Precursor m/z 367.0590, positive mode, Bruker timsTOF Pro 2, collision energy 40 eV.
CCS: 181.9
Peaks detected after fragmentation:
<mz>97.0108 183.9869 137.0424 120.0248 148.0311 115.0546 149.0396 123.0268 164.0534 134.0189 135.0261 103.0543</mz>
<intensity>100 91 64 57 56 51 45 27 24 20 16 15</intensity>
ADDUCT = [M+H]+
FORMULA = C16H15FN2O3S2
RDBE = 10
GROUPS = alcohol, nitrile, sulfonamide, benzene ring, pyrrolidine, thiophene, aryl fluoride
SMILES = N#Cc1cc(F)ccc1S(=O)(=O)N1CC(CO)C(c2ccsc2)C1
